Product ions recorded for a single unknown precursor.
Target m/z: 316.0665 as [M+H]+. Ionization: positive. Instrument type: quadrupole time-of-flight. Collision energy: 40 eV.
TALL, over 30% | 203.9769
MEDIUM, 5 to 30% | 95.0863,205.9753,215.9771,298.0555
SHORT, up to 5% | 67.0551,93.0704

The [M+H]+ assignment implies a neutral mass of 316.0665 - 1.0073 = 315.0592 Da.
Elemental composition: C12H18BrN3O2, +3.1 ppm, RDBE 5.
Fragment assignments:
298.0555 C12H17BrN3O+, loss of water (H2O)
215.9771 C6H7BrN3O+, loss of C6H12O
203.9769 C5H7BrN3O+, loss of C7H12O
95.0863 C7H11+, loss of C5H8BrN3O2
67.0551 C5H7+, loss of C7H12BrN3O2
Portions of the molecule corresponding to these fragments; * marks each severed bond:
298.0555 *C1(CNc2cnn(C)c(=O)c2Br)CCCCC1
215.9771 *CNc1cnn(C)c(=O)c1Br
203.9769 *Nc1cnn(C)c(=O)c1Br
95.0863 *CC1(*)CCCCC1
Pretty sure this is 4-bromo-5-{[(1-hydroxycyclohexyl)methyl]amino}-2-methyl-2,3-dihydropyridazin-3-one, C12H18BrN3O2, SMILES Cn1ncc(NCC2(O)CCCCC2)c(Br)c1=O.
